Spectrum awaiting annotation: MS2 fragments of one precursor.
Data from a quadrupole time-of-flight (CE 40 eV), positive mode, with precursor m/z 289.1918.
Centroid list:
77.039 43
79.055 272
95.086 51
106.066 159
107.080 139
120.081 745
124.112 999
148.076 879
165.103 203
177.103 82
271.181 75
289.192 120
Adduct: [M+H]+
Formula: C17H24N2O2
Smiles: Cc1cncc(CCC(=O)N2CCC(O)C23CCCC3)c1
Name: 1-{4-hydroxy-1-azaspiro[4.4]nonan-1-yl}-3-(5-methylpyridin-3-yl)propan-1-one
